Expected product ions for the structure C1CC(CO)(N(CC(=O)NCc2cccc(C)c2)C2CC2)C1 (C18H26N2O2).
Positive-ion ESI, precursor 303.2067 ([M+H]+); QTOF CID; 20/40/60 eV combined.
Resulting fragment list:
105.0706:999 219.1498:346 303.2069:132 245.1653:121 77.0389:87 79.0545:86 103.0550:61 96.0814:54 154.1232:45 145.1019:32 70.0654:27 67.0546:21
Ion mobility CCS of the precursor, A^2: 177.9
